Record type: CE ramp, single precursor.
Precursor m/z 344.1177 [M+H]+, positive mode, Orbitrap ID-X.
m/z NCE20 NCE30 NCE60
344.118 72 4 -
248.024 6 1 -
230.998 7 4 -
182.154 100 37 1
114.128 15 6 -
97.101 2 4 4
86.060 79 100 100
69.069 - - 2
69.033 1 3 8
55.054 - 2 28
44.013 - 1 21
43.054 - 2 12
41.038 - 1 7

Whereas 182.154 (C11H20NO+) is the most intense fragment under gentle conditions, 86.060 (C4H8NO+) prevails under harsh ones.
{"fragments": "182.154 C11H20NO+; 114.128 C7H16N+; 86.060 C4H8NO+; 55.054 C4H7+; 44.013 CH2NO+; 43.054 C3H7+", "formula": "C17H23Cl2NO2", "smiles": "O=C(CCCOc1ccc(Cl)cc1Cl)NC1CCCCCC1"}
